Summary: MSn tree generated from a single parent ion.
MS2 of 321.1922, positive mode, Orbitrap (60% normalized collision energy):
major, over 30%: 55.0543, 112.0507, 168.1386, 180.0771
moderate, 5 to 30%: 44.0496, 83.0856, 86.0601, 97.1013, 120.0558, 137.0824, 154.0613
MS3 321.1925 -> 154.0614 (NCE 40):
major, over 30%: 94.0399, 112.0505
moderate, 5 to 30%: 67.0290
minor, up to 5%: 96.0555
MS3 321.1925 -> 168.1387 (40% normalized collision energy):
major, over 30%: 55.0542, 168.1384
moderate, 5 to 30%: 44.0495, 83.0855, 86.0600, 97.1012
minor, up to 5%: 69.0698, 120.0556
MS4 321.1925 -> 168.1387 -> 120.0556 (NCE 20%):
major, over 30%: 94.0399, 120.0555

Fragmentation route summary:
C16H25N4O3+ -(C10H17NO)-> C6H8N3O2+
C16H25N4O3+ -(C6H7N3O2)-> C10H18NO+
- Selected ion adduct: [M+H]+
- Molecular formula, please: C16H24N4O3
- What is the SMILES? COC(=O)c1nccc(NCCNC(=O)CC2CCCCC2)n1
